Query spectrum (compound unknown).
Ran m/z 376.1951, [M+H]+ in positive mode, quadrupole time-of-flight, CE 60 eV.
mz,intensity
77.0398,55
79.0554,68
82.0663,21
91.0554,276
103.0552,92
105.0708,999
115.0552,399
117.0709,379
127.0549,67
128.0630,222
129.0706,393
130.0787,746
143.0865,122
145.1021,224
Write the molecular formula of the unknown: C21H29NO3S. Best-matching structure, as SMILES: Cc1ccccc1C1CC(N(C(=O)CS(=O)(=O)C2CCCC2)C2CC2)C1.
